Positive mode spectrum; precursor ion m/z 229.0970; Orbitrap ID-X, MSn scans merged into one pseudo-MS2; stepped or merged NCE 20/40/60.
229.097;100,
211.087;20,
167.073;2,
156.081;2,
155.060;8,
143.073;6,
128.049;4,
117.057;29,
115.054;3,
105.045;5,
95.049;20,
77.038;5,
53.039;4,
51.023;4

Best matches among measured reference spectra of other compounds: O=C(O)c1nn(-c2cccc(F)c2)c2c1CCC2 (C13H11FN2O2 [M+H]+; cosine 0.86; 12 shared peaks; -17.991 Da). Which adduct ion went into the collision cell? [M+H]+. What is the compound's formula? C13H12N2O2. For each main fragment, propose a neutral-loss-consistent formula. 211.087 C13H11N2O+; 155.060 C10H7N2+; 105.045 C6H5N2+; 77.038 C6H5+. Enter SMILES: O=C(O)c1nn(-c2ccccc2)c2c1CCC2.
